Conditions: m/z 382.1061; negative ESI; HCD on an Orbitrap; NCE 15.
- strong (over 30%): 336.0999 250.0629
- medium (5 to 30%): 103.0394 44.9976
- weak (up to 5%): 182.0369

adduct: [M+HCOO]-
candidate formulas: C17H20ClNO4 (-0.6 ppm), C12H21Cl2N5O2 (+2.0 ppm), C10H20ClN7O2S (-2.6 ppm), C11H20F4NO4P (+3.8 ppm); 35 CHNOPSFCl formulas within 5 ppm
formula: C17H20ClNO4
smiles: CC(C)(Oc1ccc(Cl)cc1)C(=O)NCCC(O)c1ccco1
